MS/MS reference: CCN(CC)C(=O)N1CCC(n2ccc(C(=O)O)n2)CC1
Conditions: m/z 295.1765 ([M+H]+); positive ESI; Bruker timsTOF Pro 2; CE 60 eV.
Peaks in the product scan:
LOW ABUNDANCE (≤ 5 %): 125.036 [C5H5N2O2+]
LESS ABUNDANT (5–30 %): 84.081 [C5H10N+]	100.077 [C5H10NO+]	121.040 [C6H5N2O+]
ABUNDANT (> 30 %): 72.045 [C3H6NO+]	95.025 [C4H3N2O+]
